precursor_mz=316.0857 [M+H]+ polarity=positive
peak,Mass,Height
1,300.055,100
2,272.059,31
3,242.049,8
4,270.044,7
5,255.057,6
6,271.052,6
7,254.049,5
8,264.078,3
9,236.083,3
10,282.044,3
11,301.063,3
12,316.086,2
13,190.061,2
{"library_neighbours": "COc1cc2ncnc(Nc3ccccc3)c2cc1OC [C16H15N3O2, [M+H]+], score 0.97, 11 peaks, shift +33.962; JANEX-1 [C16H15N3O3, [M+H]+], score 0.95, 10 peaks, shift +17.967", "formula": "C16H14ClN3O2", "fragments": "300.055 C15H11ClN3O2+, 272.059 C14H11ClN3O+, 242.049 C13H9ClN3+", "class": "Diazanaphthalenes / Benzodiazines", "smiles": "COc1cc2ncnc(Nc3cccc(Cl)c3)c2cc1OC", "name": "Tyrphostin", "instrument": "Orbitrap ID-X", "collision_energy": "NCE 60%"}
